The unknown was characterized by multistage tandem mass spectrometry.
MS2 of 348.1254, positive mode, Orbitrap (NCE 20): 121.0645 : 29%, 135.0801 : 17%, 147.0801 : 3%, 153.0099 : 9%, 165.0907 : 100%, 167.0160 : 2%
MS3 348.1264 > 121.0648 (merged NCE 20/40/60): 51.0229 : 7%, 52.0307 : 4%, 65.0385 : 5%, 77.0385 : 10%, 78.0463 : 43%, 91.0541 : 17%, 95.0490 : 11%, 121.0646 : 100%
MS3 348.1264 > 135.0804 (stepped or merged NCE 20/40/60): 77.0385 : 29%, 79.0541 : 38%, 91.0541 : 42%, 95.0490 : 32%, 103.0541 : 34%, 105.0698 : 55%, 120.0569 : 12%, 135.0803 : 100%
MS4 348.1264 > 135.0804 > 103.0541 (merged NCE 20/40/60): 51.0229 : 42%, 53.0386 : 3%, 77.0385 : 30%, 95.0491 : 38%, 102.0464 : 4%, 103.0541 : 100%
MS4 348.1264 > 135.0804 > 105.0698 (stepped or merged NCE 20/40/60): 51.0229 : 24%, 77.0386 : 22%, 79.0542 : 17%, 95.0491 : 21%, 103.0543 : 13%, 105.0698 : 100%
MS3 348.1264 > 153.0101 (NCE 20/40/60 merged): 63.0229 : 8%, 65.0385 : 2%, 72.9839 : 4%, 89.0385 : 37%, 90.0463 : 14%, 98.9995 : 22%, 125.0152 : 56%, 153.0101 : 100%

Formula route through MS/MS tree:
C18H22NO4S+ -(C10H13NO3S)-> C8H9O+
C18H22NO4S+ -(C9H11NO3S)-> C9H11O+ -(CH4O)-> C8H7+
C18H22NO4S+ -(C9H11NO3S)-> C9H11O+ -(CH2O)-> C8H9+
Selected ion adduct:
[M+H]+
Give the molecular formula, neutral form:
C18H21NO4S
Annotation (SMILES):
COc1ccc(C(CCO)NC(=O)c2cc3c(s2)CCOC3)cc1
Putative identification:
N-[3-hydroxy-1-(4-methoxyphenyl)propyl]-4H,6H,7H-thieno[3,2-c]pyran-2-carboxamide
